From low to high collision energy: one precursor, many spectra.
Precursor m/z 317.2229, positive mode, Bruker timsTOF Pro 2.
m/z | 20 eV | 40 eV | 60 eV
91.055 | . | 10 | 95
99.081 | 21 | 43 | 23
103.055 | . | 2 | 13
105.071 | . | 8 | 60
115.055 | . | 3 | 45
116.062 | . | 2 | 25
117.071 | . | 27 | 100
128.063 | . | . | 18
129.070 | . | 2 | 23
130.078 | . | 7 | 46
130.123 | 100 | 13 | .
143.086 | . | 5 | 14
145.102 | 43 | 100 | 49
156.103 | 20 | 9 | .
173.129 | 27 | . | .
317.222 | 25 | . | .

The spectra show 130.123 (C7H16NO+) as the strongest signal at low energy, with 117.071 (C9H9+) taking its place at high energy.
1. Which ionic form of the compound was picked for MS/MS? [M+H]+
2. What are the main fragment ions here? 173.129 C8H17N2O2+; 156.103 C8H14NO2+; 145.102 C11H13+; 143.086 C11H11+; 130.123 C7H16NO+; 130.078 C10H10+; 129.070 C10H9+; 128.063 C10H8+
3. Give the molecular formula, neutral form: C19H28N2O2
4. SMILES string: CN(CC1CCOCC1)C(=O)NC1CCCCc2ccccc21
